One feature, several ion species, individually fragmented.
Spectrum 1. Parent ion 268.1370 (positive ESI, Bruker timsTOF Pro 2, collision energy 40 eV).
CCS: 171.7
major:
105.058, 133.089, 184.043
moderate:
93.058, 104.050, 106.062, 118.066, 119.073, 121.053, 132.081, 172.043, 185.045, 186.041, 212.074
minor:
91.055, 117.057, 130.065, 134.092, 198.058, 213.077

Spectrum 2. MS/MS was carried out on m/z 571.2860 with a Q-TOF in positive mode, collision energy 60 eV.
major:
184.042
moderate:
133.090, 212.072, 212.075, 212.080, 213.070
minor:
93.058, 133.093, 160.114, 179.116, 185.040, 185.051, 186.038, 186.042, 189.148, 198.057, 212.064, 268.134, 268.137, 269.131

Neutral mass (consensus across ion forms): 285.1403 from 268.1370 as [M+H-H2O]+; 285.1394 from 571.2860 as [2M+H]+
formula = C14H23NO3S
fragments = from the [2M+H]+ precursor, 268.137 C14H22NO2S+; 212.075 C10H14NO2S+; 184.042 C8H10NO2S+; 133.090 C9H11N+
smiles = CCC(C)C(C)(O)CNc1ccc(S(C)(=O)=O)cc1
